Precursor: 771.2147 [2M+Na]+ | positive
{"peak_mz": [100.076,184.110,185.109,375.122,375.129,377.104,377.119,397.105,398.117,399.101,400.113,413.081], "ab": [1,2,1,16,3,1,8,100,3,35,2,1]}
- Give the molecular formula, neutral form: C18H19ClN4O3
- Tentative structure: COC1CC(c2nnc(C)o2)N(C(=O)Cc2c[nH]c3cc(Cl)ccc23)C1
- MS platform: Bruker timsTOF Pro 2
- Which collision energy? stepped 20/40/60 eV
- CCS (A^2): 256.8
